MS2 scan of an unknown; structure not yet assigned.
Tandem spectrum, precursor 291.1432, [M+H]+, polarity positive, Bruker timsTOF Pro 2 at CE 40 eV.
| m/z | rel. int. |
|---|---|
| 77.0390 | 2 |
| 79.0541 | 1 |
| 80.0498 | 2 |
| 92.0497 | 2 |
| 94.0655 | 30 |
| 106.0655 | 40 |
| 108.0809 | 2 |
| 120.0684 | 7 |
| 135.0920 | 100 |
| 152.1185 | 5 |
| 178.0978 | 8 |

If [M+H]+ is correct, the neutral compound is 291.1432 - 1.0073 = 290.1359 Da.
The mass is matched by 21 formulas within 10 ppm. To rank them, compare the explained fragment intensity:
C12H17F3N4O +1.6 ppm, 100%
C10H14N10O +2.5 ppm, 100%
C8H19N8O2P -3.2 ppm, 100%
C14H18N4O3 -6.8 ppm, 100%
C12H23ClN4S +9.4 ppm, 100%
Coverage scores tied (C12H17F3N4O, C10H14N10O); formula set to C12H17F3N4O (+1.6 ppm, RDBE 5).
Subformula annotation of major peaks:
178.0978 C9H12N3O+, loss of C3H6F3N
152.1185 C8H14N3+, loss of C4H4F3NO
135.0920 C8H11N2+, loss of C4H7F3N2O
120.0684 C7H8N2+, loss of C5H10F3N2O
106.0655 C7H8N+, loss of C5H10F3N3O
94.0655 C6H8N+, loss of C6H10F3N3O
Which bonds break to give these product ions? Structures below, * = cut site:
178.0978 *C(=O)NCc1cccc(N(C)C)n1
152.1185 *NCc1cccc(N(C)C)n1
135.0920 *Cc1cccc(N(C)C)n1
120.0684 *c1cccc(N(C)C)n1
The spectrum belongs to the C12H17F3N4O compound FC(F)(F)CCNC(=O)NCc1cccc(N(C)C)n1.
